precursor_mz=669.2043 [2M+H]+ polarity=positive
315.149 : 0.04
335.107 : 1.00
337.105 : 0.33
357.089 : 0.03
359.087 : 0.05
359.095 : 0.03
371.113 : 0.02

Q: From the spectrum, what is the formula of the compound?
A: C16H16ClFN4O
Q: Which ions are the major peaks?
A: 335.107 C16H17ClFN4O+
Q: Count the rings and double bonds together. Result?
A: 10
Q: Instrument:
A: Bruker timsTOF Pro 2
Q: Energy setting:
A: 20 eV
Q: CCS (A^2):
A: 239.8
